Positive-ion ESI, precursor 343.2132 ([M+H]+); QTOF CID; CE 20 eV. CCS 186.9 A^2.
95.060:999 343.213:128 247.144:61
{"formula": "C19H26N4O2", "fragments": "247.144 C14H19N2O2+, 95.060 C5H7N2+", "rdbe": "9", "smiles": "C(c1cnn(C)c1)N1CCCN(C(=O)c2ccc(COC)cc2)CC1"}
